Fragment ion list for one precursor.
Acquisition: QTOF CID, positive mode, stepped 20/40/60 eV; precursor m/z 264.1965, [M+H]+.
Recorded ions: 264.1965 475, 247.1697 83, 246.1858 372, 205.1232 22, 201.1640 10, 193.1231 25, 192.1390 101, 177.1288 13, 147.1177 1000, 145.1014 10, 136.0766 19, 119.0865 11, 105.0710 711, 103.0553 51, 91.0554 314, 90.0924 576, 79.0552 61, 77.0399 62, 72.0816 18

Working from [M+H]+: M = 264.1965 - 1.0073 = 263.1892 Da.
5 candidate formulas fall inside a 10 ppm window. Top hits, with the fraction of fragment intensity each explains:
C13H26FNO3 -1.7 ppm, 65%
C16H25NO2 +2.6 ppm, 98%
C9H22FN7O +8.5 ppm, 99%
Coverage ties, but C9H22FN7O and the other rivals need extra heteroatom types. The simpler C16H25NO2 is right (+2.6 ppm; RDBE 5).
The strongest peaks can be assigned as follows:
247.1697 C16H23O2+, loss of ammonia (H3N)
246.1858 C16H24NO+, loss of water (H2O)
192.1390 C12H18NO+, loss of C4H8O
147.1177 C11H15+, loss of C5H11NO2
105.0710 C8H9+, loss of C8H17NO2
91.0554 C7H7+, loss of C9H19NO2; benzyl/tropylium
90.0924 C4H12NO+, loss of C12H14O
79.0552 C6H7+, loss of C10H19NO2
77.0399 C6H5+, loss of C10H21NO2; phenyl
Fragment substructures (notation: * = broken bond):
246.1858 *CCC(C)NC(=O)Cc1ccc(CC(C)C)cc1
192.1390 *NC(=O)Cc1ccc(CC(C)C)cc1
147.1177 *Cc1ccc(CC(C)C)cc1
105.0710 *Cc1ccc(C*)cc1
Result: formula C16H25NO2, SMILES OCCC(C)NC(=O)Cc1ccc(CC(C)C)cc1
